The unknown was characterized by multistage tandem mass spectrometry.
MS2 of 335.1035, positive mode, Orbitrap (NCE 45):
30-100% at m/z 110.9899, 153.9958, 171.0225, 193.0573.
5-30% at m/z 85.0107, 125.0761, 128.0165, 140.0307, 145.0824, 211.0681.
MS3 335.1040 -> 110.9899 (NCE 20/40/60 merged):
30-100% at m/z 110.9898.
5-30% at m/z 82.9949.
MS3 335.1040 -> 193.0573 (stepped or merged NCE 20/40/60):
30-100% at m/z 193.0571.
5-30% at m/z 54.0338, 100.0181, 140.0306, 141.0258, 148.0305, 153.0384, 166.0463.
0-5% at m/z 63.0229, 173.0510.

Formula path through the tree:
C14H18F3N2O2S+ -(C9H15F3N2O)-> C5H3OS+
{"adduct": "[M+H]+", "formula": "C14H17F3N2O2S", "smiles": "NC(=O)c1ccc(C(=O)NCC2CCC(C(F)(F)F)CC2)s1"}
